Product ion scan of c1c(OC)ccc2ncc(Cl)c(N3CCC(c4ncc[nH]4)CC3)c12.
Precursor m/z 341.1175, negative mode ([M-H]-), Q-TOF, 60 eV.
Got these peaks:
**HIGH (>30%)** 192.009
**MID (5-30%)** 106.054, 121.077
**LOW (<5%)** 119.060, 156.033, 158.049, 169.040, 182.049, 183.058
